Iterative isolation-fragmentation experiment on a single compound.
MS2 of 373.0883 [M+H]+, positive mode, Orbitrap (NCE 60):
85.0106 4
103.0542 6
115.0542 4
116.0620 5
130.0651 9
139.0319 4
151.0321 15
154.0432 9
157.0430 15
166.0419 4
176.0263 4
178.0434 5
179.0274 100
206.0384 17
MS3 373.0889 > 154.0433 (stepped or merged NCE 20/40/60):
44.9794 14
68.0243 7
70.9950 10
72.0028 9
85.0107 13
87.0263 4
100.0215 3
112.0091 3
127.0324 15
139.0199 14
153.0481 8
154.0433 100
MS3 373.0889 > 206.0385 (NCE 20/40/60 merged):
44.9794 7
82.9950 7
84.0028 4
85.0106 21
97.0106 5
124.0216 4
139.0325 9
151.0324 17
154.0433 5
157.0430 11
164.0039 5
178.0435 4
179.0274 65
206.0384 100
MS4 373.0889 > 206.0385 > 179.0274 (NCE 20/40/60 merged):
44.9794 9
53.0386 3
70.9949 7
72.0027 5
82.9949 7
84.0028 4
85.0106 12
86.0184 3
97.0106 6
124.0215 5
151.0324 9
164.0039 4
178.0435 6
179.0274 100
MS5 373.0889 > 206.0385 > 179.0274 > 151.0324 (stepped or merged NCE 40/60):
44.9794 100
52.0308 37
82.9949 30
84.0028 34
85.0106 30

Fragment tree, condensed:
C18H18ClN4OS+ -(C9H10ClN)-> C9H8N3OS+ -(CHN)-> C8H7N2OS+ -(CO)-> C7H7N2S+
{"formula": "C18H17ClN4OS", "smiles": "CCc1csc(-n2cc(C(=O)N3CCc4c(Cl)cccc4C3)cn2)n1"}
